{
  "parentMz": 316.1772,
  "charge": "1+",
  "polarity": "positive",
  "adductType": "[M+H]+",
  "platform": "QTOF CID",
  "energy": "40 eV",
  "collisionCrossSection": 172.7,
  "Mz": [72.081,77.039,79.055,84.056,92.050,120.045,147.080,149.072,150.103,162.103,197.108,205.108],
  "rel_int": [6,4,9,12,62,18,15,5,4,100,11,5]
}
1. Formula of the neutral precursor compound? C16H21N5O2
2. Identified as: N-{[(1R,2R,4S)-2-hydroxy-4-(4-methyl-4H-1,2,4-triazol-3-yl)cyclopentyl]methyl}-3-methylpyridine-2-carboxamide
3. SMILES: Cc1cccnc1C(=O)NCC1CC(c2nncn2C)CC1O
